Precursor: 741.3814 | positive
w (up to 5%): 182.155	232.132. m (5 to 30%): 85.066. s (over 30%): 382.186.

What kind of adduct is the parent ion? [2M+Na]+. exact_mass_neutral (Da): 359.1957. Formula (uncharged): C18H25N5O3. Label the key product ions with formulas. 382.186 C18H25N5NaO3+; 182.155 C11H20NO+; 85.066 C5H9O+. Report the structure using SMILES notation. N1(C(=O)C(OC)C2CC2)CCCCCC1c1noc(-c2cnn(C)c2)n1. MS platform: Bruker timsTOF Pro 2. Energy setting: 60 eV. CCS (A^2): 269.9.
